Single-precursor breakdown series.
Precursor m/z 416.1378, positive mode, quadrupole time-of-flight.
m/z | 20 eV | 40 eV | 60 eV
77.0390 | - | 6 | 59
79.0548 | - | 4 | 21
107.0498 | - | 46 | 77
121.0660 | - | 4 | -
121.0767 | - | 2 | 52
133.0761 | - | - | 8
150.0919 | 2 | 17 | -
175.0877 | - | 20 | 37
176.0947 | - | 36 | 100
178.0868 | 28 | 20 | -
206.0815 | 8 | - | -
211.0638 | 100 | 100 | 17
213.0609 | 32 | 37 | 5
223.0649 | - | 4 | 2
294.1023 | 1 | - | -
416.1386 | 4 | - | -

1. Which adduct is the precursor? [M+H]+
2. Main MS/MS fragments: 211.0638 C10H12ClN2O+; 178.0868 C10H12NO2+; 150.0919 C9H12NO+; 107.0498 C7H7O+; 79.0548 C6H7+; 77.0390 C6H5+
3. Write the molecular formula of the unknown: C21H22ClN3O4
4. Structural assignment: CC(NC(=O)COc1ccccc1)C(=O)Nc1ccc(N2CCCC2=O)c(Cl)c1
